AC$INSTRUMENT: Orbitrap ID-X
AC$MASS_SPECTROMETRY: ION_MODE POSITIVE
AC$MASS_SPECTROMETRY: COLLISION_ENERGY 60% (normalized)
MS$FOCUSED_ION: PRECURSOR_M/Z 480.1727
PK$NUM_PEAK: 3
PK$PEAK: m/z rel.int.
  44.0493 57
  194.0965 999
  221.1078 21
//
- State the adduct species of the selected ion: [M+H]+
- Which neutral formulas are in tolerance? C26H23F2N3O4 (-0.5 ppm), C19H37ClF2NO2PS2 (-1.2 ppm), C15H26ClF4N7O4 (-3.5 ppm), C21H33Cl2FN3O2P (-3.6 ppm), C16H33Cl2FN5O4P (+4.8 ppm); 145 CHNOPSFCl formulas within 5 ppm
- Best-fit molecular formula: C26H23F2N3O4
- Which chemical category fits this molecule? Amino acids, peptides, and analogues
- Substructure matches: amide, lactam, alcohol, benzene ring, aryl fluoride
- Identify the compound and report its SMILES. CC(NC(=O)C(O)c1cc(F)cc(F)c1)C(=O)NC1C(=O)N(C)c2ccccc2-c2ccccc21
